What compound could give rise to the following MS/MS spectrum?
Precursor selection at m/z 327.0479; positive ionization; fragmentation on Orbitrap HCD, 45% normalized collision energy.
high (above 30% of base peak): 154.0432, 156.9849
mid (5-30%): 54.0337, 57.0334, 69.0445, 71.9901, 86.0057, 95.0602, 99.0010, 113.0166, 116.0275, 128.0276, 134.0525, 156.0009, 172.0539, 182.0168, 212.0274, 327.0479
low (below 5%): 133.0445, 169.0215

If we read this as [M+H]+, the neutral should be 327.0479 - 1.0073 = 326.0406 Da.
52 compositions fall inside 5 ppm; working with C13H12ClFN4OS (+0.6 ppm; RDBE 9).
Consistent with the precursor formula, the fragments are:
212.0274 C10H8ClFNO+, loss of C3H5N3S
156.9849 C7H3ClFO+, loss of C6H10N4S
154.0432 C6H8N3S+, loss of C7H5ClFNO
128.0276 C4H6N3S+, loss of C9H7ClFNO
116.0275 C3H6N3S+, loss of C10H7ClFNO
113.0166 C4H5N2S+, loss of C9H8ClFN2O
54.0337 C3H4N+, loss of C10H9ClFN3OS
With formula C13H12ClFN4OS, the structure that explains the spectrum is Cc1nnc(N2CC(NC(=O)c3cc(F)cc(Cl)c3)C2)s1.
